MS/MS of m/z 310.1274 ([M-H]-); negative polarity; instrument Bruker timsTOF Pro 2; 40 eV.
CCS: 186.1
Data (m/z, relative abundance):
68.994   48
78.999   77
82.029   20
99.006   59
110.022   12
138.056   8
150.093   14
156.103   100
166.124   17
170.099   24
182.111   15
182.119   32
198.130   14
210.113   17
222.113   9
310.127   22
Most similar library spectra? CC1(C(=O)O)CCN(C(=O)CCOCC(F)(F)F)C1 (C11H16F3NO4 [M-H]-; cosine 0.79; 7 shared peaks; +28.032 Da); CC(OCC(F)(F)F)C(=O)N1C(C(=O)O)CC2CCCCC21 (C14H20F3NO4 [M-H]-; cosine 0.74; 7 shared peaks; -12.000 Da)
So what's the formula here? C13H20F3NO4
Deduced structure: CC(OCC(F)(F)F)C(=O)N1CCCC(CCC(=O)O)C1
